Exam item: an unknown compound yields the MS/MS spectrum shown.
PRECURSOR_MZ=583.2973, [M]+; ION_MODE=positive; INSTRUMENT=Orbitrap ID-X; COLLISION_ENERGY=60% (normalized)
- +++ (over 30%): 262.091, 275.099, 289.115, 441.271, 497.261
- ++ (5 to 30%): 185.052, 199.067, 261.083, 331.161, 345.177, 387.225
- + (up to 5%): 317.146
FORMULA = C37H44O4P+
SMILES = COC1=C(OC)C(=O)C(CCCCCCCCCC[P+](c2ccccc2)(c2ccccc2)c2ccccc2)=C(C)C1=O
NAME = mitoquinone
